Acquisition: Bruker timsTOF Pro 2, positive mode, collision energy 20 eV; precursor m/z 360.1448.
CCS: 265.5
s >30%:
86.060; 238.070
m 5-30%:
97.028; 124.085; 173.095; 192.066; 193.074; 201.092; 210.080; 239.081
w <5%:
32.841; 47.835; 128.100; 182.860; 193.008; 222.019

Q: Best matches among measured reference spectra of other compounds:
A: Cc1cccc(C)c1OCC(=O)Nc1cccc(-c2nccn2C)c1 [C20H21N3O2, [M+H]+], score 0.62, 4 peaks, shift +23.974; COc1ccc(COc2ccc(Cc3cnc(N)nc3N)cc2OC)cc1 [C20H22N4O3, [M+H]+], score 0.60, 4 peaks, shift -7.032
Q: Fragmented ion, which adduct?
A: [M+H]+
Q: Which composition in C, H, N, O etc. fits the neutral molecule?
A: C19H21NO6
Q: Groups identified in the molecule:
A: carboxylic acid, amide, benzene ring, morpholine, furan
Q: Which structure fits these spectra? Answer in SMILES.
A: Cc1ccc(OCc2ccc(C(=O)N3CCOCC3C(=O)O)o2)c(C)c1
